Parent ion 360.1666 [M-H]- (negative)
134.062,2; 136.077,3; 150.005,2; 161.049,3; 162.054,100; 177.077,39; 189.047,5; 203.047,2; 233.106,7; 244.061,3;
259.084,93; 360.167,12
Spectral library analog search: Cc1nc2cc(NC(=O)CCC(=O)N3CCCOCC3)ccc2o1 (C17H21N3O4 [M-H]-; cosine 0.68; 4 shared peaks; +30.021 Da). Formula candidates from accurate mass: C16H26F2N3O2P (+2.2 ppm), C17H23N5O4 (-3.1 ppm), C16H31Cl2F2NO (-3.3 ppm), C9H25ClFN9O3 (-3.9 ppm), C15H30F3NOS2 (+4.9 ppm); 52 CHNOPSFCl formulas within 10 ppm. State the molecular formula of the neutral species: C17H23N5O4. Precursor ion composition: C17H22N5O4-. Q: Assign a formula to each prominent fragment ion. 259.084 C12H11N4O3-, 233.106 C11H13N4O2-, 177.077 C8H9N4O-, 162.054 C9H8NO2-. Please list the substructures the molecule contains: amide; alcohol; pyridine; pyrrolidine; imidazole. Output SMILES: Cn1c(=O)n(C)c2nc(NC(=O)CCC(=O)N3CCCC3CO)ccc21. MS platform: Bruker timsTOF Pro 2. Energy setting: 20/40/60 eV combined. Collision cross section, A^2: 201.3.
